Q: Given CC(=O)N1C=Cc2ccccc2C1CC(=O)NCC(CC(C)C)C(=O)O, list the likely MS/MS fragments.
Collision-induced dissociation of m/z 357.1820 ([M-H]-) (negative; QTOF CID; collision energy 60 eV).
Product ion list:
faint:
170.0601
moderate:
115.0524 115.0765 [C6H11O2-] 142.0636 [C7H10O3-] 144.0464 [C9H6NO-] 144.0828 [C10H10N-] 160.0763 [C10H10NO-] 187.0860
intense:
143.0504 [C10H7O-] 144.1026 [C7H14NO2-]
Collision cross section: 188.5
